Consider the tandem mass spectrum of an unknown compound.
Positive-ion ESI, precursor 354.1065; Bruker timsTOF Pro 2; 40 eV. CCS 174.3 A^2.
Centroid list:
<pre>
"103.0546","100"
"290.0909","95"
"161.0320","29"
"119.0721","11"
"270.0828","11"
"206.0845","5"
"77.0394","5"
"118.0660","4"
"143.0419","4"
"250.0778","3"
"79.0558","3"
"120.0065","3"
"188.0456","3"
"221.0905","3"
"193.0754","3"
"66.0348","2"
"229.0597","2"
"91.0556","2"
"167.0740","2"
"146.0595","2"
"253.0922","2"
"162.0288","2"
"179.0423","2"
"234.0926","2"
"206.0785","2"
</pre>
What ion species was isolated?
[M+H]+
Deduce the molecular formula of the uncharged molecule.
C16H14F3N3O3
Output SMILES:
Cc1cc(C(=O)NC(Cc2ccccc2)C(=O)O)nc(C(F)(F)F)n1
